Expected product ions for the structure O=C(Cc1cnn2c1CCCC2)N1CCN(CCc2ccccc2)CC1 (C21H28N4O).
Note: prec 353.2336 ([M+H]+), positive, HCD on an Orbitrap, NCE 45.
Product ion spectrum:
Masse 99.0915 Int. 4
Masse 105.0696 Int. 35
Masse 135.0915 Int. 100
Masse 148.1121 Int. 5
Masse 163.0867 Int. 6
Masse 189.1389 Int. 3
Masse 191.1544 Int. 49
Masse 232.1448 Int. 2
Masse 310.1925 Int. 4
